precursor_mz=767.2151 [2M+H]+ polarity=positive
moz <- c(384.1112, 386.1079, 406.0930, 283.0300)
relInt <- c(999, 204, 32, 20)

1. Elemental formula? C20H18ClN3O3
2. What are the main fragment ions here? 384.1112 C20H19ClN3O3+
3. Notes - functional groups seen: amide; alcohol; benzene ring; piperidine; aryl chloride
4. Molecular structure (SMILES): c1(-c2noc(-c3ccccc3C(=O)N3CCCC(O)C3)n2)cccc(Cl)c1
5. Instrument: Bruker timsTOF Pro 2
6. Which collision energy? 20 eV
7. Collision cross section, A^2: 260.4
